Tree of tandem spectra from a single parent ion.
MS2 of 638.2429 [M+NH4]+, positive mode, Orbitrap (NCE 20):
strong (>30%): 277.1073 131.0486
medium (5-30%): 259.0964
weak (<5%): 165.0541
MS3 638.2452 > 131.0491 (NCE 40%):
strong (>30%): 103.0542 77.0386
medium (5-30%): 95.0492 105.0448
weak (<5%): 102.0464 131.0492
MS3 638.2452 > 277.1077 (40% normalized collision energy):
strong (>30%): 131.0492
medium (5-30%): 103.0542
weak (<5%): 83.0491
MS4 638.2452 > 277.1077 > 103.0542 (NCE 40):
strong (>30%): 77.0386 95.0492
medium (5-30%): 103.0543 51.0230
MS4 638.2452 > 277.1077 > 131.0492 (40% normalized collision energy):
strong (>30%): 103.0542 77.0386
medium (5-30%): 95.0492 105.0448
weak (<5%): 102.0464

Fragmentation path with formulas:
C30H40NO14+ -(C21H33NO13)-> C9H7O+
C30H40NO14+ -(C15H23NO9)-> C15H17O5+ -(C7H10O5)-> C8H7+
C30H40NO14+ -(C15H23NO9)-> C15H17O5+ -(C6H10O4)-> C9H7O+
1. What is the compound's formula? C30H36O14
2. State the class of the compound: Lipids and lipid-like molecules > Prenol lipids > Terpene glycosides
3. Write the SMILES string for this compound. CC1=CC(=O)C2(OC3OC(C)C(O)C(O)C3OC(=O)C=Cc3ccccc3)C=COC(OC3OC(CO)C(O)C(O)C3O)C12
